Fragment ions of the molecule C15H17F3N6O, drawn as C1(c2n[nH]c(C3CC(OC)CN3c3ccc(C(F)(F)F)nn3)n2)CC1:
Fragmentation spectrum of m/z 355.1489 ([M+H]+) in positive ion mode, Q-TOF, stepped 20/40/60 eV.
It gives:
{"ms2": [[355.149, 100, "C15H18F3N6O+"], [188.043, 46, "C7H5F3N3+"], [220.069, 36, "C8H9F3N3O+"], [160.087, 22, "C9H10N3+"], [214.059, 7, "C9H7F3N3+"], [168.037, 6, "C7H4F2N3+"], [78.034, 5, "C5H4N+"]]}
